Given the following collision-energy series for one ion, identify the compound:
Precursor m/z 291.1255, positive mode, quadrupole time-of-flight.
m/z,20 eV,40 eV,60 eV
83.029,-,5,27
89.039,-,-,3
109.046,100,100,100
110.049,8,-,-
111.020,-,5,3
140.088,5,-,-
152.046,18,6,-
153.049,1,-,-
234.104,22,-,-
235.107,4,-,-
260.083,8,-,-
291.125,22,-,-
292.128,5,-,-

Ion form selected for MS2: [M+H]+. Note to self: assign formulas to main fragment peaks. 152.046 C6H6N3O2+; 109.046 C7H6F+. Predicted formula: C14H15FN4O2. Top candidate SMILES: COc1cc(NC(=O)N(C)Cc2ccc(F)cc2)ncn1.
